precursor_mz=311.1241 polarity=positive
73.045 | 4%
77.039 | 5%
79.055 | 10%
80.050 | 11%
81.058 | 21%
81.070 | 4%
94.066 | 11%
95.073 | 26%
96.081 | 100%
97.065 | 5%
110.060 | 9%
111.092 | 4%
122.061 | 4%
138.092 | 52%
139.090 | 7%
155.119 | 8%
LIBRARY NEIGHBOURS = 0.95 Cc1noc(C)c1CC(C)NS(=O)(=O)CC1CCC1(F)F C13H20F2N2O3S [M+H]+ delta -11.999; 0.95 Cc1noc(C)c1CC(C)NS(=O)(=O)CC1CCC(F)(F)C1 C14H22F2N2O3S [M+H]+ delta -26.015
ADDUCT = [M+H]+
CANDIDATE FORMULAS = C12H20F2N2O3S (+1.8 ppm), C13H23ClO6 (-4.8 ppm), C12H23FN2O2S2 (-5.4 ppm), C14H19ClN4O2 (-9.1 ppm), C10H19F5N2OS (+9.7 ppm); 46 CHNOPSFCl formulas within 10 ppm
FORMULA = C12H20F2N2O3S
FRAGMENTS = 110.060 C6H8NO+, 96.081 C6H10N+, 95.073 C6H9N+, 81.058 C5H7N+, 80.050 C5H6N+
GROUPS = sulfonamide
SMILES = O=S(=O)(CCC(C)(F)F)NC(C)Cc1c(C)noc1C
NAME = N-[1-(3,5-dimethyl-1,2-oxazol-4-yl)propan-2-yl]-3,3-difluorobutane-1-sulfonamide
INSTRUMENT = Bruker timsTOF Pro 2
COLLISION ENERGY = 40 eV
CCS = 163.4
